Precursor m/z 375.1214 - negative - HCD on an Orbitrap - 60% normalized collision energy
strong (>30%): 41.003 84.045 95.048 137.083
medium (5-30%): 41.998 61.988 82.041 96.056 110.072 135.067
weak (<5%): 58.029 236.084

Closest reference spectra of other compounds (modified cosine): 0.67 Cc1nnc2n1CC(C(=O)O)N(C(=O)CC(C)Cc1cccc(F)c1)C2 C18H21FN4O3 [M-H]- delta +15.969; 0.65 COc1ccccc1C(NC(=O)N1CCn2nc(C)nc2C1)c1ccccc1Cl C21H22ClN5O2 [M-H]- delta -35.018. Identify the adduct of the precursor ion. [M-H]-. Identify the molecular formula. C18H21ClN4O3. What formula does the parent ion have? C18H20ClN4O3-. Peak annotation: 137.083 C6H9N4-; 84.045 C4H6NO-; 41.003 C2HO-. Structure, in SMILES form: Cc1nnc2n1CC(C(=O)O)N(C(=O)CC(C)Cc1ccc(Cl)cc1)C2.
